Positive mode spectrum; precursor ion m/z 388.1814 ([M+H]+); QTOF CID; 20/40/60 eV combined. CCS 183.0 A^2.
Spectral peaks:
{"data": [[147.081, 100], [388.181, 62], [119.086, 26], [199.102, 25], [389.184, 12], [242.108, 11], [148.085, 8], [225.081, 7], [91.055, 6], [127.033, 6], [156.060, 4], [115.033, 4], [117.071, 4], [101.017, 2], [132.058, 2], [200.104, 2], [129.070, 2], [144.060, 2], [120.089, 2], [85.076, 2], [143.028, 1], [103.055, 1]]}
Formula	C19H25N5O2S
Smiles	CCc1nsc(N2CCN(C(=O)NC3CCOc4c(C)cccc43)CC2)n1
Name	4-(3-ethyl-1,2,4-thiadiazol-5-yl)-N-[(4R)-8-methyl-3,4-dihydro-2H-1-benzopyran-4-yl]piperazine-1-carboxamide
